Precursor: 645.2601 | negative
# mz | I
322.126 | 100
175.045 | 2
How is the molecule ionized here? [2M-H]-. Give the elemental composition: C17H19F2NO3. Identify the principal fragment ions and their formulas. 322.126 C17H18F2NO3-. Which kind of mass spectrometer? Bruker timsTOF Pro 2. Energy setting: stepped 20/40/60 eV. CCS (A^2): 247.7.
